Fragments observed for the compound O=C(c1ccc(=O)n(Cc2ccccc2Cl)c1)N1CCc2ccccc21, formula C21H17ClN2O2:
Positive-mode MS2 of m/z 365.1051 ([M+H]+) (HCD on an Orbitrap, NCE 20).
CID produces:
122.0234	167	C6H4NO2+
125.0150	933	C7H6Cl+
146.0598	22	C9H8NO+
244.0886	249
246.0315	208	C13H9ClNO2+
253.0970	26	C15H13N2O2+
365.1046	999	C21H18ClN2O2+
